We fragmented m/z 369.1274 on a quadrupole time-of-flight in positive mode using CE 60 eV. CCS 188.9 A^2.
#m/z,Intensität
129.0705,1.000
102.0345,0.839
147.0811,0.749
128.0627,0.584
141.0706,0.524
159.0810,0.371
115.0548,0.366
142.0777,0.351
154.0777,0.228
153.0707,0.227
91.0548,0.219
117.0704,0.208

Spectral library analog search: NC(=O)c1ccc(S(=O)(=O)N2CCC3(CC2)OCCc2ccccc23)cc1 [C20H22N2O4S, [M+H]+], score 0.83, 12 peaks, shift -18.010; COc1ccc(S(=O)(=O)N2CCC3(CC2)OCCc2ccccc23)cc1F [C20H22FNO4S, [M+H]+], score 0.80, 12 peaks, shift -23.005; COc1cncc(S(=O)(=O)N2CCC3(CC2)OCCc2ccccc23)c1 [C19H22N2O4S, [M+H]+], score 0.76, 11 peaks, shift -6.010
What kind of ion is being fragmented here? [M+H]+
Possible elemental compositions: C20H20N2O3S (+1.8 ppm), C16H20N2O8 (-5.0 ppm), C22H21ClO3 (+6.0 ppm); 115 CHNOPSFCl formulas within 10 ppm
What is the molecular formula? C20H20N2O3S
What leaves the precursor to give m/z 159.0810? C9H10N2O2S
Are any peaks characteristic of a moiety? 91.0548 = benzyl/tropylium
Candidate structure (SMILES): N#Cc1cccc(S(=O)(=O)N2CCC3(CC2)OCCc2ccccc23)c1
